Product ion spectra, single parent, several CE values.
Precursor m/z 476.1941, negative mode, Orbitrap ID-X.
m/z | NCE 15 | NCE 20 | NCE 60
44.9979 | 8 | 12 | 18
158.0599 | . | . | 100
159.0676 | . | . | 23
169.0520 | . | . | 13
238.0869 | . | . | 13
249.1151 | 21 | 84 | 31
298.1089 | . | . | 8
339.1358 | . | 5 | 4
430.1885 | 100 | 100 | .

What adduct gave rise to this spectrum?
[M+HCOO]-
Assign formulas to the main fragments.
430.1885 C24H24N5O3-
Chemical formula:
C24H25N5O3
Name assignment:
2-{4-BENZYL-5-METHYL-7-OXO-2-PHENYL-4H,7H-[1,2,4]TRIAZOLO[1,5-A]PYRIMIDIN-6-YL}-N-(2-METHOXYETHYL)ACETAMIDE
Give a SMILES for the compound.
COCCNC(=O)Cc1c(C)n(Cc2ccccc2)c2nc(-c3ccccc3)nn2c1=O
